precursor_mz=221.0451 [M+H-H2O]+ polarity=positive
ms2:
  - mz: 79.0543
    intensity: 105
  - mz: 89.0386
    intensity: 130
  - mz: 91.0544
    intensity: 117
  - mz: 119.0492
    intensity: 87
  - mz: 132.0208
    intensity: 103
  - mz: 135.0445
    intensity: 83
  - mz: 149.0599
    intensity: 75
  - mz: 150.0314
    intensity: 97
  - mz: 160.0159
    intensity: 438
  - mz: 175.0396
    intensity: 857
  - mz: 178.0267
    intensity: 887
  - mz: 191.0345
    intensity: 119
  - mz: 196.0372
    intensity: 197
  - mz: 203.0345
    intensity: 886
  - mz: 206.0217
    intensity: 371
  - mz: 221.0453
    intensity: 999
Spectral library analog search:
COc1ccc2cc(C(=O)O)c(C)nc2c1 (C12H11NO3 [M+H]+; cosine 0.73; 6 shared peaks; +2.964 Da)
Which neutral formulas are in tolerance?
C11H10O6 (+2.7 ppm), C12H6N4O2 (-2.9 ppm), C9H12F2O3S (+3.6 ppm), C5H11F4N2O2P (-4.4 ppm); 9 CHNOPSFCl formulas within 5 ppm
Elemental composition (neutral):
C11H10O6
What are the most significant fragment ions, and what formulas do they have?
203.0345 C11H7O4+, 178.0267 C9H6O4+, 175.0396 C10H7O3+
Name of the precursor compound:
8-Hydroxy-6-methoxy-1-oxo-3,4-dihydroisochromene-7-carboxylic acid
Structure, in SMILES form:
COc1cc2c(c(O)c1C(=O)O)C(=O)OCC2
Instrument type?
Orbitrap ID-X
Which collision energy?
45% (normalized)
